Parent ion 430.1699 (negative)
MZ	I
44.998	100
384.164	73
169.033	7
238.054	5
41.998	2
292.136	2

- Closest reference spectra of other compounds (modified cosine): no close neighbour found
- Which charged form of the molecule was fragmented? [M+HCOO]-
- Monoisotopic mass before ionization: 385.1712
- Give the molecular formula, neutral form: C22H27NO3S
- Which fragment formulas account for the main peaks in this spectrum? 384.164 C22H26NO3S-; 238.054 C11H12NO3S-; 169.033 C8H9O2S-
- In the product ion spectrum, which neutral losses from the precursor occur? CH2O2 (formic acid from the adduct) to 384.164
- Propose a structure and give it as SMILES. Cc1cccc(C2(C(=O)NC(C)c3ccc(S(=O)(=O)CC)cc3)CCC2)c1
- Which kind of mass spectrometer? Orbitrap ID-X
- Which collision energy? merged NCE 15/20/60
